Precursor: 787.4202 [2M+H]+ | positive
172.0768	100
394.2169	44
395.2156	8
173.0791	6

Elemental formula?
C23H27N3O3
Canonical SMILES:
CCn1cc(C(=O)N2CCC(NC(=O)c3cc(C)oc3C)CC2)c2ccccc21
Which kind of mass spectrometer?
Bruker timsTOF Pro 2
CE:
40 eV
CCS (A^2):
290.2
